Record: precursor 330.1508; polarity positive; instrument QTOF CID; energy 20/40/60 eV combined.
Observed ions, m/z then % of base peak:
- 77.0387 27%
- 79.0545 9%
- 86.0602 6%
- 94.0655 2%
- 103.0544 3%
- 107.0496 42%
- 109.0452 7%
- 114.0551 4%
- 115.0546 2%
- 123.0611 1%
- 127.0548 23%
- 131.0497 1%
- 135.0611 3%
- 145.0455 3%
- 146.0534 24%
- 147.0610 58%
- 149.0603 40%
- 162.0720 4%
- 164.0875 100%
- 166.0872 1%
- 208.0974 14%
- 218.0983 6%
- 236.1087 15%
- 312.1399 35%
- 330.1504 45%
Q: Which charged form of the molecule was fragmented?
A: [M+H]+
Q: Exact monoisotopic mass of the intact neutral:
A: 329.1427
Q: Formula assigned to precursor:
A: C19H21FNO3+
Q: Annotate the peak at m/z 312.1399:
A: C19H19FNO2+
Q: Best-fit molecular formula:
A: C19H20FNO3
Q: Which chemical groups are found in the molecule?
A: amide, alcohol, benzene ring, pyrrolidine, aryl fluoride
Q: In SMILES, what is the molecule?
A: O=C(CCOc1ccccc1)N1CC(O)CC1c1ccc(F)cc1
